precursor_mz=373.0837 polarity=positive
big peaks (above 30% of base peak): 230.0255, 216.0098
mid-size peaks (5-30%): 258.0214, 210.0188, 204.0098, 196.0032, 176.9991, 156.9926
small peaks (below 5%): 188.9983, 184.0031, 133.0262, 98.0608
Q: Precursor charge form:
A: [M+H]+
Q: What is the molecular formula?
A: C16H15F3N2O3S
Q: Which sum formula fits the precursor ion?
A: C16H16F3N2O3S+
Q: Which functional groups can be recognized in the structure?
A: carboxylic acid; amide; benzene ring; pyrrolidine; thiazole; trifluoromethyl
Q: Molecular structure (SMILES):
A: O=C(O)C1CCN(C(=O)CCc2nc3cc(C(F)(F)F)ccc3s2)C1
Q: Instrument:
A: Bruker timsTOF Pro 2
Q: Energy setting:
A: 60 eV
Q: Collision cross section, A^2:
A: 182.6
